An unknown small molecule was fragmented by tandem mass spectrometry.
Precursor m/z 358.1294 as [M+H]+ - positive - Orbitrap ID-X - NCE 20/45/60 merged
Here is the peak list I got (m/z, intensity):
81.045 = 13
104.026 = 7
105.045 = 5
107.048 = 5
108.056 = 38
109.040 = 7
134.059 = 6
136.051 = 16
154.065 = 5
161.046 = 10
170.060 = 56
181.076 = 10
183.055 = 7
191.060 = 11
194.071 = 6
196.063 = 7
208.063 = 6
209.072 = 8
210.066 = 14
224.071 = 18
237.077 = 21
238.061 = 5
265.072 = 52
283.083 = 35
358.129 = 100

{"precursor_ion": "C20H16N5O2+", "formula": "C20H15N5O2", "smiles": "c1cccc(NC(=O)c2cccc(C(=O)Nc3ccc4nncn4c3)c2)c1"}
